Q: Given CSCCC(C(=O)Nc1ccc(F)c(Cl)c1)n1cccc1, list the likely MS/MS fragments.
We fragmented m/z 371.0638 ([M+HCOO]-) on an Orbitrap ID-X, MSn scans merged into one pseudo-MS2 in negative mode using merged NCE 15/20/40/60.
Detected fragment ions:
strong (>30%): 46.9958 [CH3S-] 66.0348 [C4H4N-] 325.0577 [C15H15ClFN2OS-]
medium (5-30%): 106.0663 [C7H8N-] 277.0544 [C14H11ClFN2O-]
weak (<5%): 144.0020 [C6H4ClFN-] 169.9814 [C7H2ClFNO-] 210.0126 [C10H6ClFNO-]
